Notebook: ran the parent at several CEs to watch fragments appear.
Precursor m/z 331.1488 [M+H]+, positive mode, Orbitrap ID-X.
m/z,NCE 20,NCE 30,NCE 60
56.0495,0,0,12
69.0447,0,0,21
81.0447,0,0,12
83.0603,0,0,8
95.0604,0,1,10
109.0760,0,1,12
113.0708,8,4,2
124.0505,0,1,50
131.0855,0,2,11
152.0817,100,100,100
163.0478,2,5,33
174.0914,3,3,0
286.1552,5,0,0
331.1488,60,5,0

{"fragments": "163.0478 C6H6F3N2+; 152.0817 C7H10N3O+; 124.0505 C5H6N3O+; 109.0760 C6H9N2+; 95.0604 C5H7N2+; 81.0447 C4H5N2+", "formula": "C13H17F3N6O", "smiles": "CCc1nn(C)cc1NC(=O)NCc1cc(C(F)(F)F)nn1C"}
